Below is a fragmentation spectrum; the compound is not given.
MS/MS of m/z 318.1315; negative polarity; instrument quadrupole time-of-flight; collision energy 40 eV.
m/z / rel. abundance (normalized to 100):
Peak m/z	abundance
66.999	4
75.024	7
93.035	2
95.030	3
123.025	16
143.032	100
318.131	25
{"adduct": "[M-H]-", "fragments": "143.032 C7H5F2O-, 123.025 C7H4FO-, 75.024 C6H3-", "formula": "C18H19F2NO2", "rdbe": "9", "groups": "amide; benzene ring", "smiles": "CC(C)(C)c1ccccc1NC(=O)c1ccc(OC(F)F)cc1"}
